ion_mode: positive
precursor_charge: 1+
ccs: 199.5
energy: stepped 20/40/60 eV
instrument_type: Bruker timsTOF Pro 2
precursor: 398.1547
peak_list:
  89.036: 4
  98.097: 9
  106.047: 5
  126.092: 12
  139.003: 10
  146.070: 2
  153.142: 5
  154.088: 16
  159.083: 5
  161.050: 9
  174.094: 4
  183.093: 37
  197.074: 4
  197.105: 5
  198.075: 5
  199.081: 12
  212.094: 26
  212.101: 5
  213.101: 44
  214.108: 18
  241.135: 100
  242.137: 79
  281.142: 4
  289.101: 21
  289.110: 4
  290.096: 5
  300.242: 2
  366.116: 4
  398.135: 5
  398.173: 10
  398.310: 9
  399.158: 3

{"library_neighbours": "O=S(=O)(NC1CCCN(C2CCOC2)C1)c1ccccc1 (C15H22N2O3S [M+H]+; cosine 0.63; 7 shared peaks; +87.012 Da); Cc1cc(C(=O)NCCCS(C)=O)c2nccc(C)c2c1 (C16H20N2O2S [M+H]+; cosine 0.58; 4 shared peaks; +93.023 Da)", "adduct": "[M+H]+", "formula": "C18H24FN3O4S", "precursor_ion": "C18H25FN3O4S+", "smiles": "O=C(CN1CCCCCC1=O)N1CCN(S(=O)(=O)c2ccccc2F)CC1"}
